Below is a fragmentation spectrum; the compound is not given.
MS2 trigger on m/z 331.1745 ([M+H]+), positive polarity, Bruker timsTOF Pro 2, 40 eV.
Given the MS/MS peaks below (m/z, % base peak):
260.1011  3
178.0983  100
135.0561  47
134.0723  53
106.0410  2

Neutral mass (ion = [M+H]+): 331.1745 - 1.0073 = 330.1672 Da.
Formula: C15H21F3N4O, +1.4 ppm, RDBE 6 (one of 42 candidates at 10 ppm).
Given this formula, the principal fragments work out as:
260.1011 C11H13F3N3O+, loss of C4H9N
178.0983 C9H12N3O+, loss of C6H10F3N
135.0561 C7H7N2O+, loss of C8H15F3N2
Rough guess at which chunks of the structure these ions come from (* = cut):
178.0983 *CCN(*)C(=O)c1n[nH]c2c1CCC2
135.0561 *C(=O)c1n[nH]c2c1CCC2
The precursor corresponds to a C15H21F3N4O species with structure CC1(C)CN(CC(F)(F)F)CCN1C(=O)c1n[nH]c2c1CCC2.
